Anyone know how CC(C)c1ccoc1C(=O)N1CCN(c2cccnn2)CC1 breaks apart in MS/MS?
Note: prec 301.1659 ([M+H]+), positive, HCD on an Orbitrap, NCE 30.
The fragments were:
81.070;3
91.054;3
109.065;5
137.060;100
163.098;3
180.102;6
191.093;21
301.166;17
